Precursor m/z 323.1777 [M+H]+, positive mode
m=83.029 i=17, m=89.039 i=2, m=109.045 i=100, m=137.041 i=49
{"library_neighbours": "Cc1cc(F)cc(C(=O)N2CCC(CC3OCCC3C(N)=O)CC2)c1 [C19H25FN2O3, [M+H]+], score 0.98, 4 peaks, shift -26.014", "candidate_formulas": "C17H23FN2O3 (+3.6 ppm), C14H28Cl2N4 (+4.1 ppm), C15H31O3PS (-8.5 ppm), C12H26N4O4S (+9.1 ppm); 31 CHNOPSFCl formulas within 10 ppm", "formula": "C17H23FN2O3", "fragments": "137.041 C8H6FO+, 109.045 C7H6F+", "diagnostic_ions": "109.045 = fluorobenzyl", "smiles": "COC(=O)CCN1CCN(C(=O)c2ccc(F)c(C)c2)C(C)C1", "instrument": "Bruker timsTOF Pro 2", "collision_energy": "60 eV"}
